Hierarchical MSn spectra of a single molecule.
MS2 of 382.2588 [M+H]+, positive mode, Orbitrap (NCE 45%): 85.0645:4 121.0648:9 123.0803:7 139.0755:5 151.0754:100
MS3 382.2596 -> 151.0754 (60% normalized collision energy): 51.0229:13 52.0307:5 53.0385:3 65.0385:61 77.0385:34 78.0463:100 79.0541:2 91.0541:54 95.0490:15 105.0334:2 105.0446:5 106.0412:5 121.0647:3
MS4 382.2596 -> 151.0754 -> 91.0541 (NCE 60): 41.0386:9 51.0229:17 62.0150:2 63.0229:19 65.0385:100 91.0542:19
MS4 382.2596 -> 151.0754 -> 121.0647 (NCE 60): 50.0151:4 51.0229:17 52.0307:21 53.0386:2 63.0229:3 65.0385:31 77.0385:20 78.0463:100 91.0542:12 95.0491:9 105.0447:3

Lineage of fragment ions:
C21H36NO5+ -(C12H25NO3)-> C9H11O2+ -(C2H4O2)-> C7H7+
C21H36NO5+ -(C12H25NO3)-> C9H11O2+ -(CH2O)-> C8H9O+
Which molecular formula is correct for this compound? C21H35NO5. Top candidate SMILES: COc1ccc(OC)c(COCC(O)CN2C(C)(C)CC(O)CC2(C)C)c1.
